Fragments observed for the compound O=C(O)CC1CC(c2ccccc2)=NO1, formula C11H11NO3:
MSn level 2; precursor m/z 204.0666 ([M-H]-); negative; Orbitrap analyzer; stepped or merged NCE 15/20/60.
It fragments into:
Product m/z = 41.0029; 66.0345; 160.0767; 204.0665
Intensity = 3; 9; 100; 3
ion = C2HO-; C4H4N-; C10H10NO-; C11H10NO3-
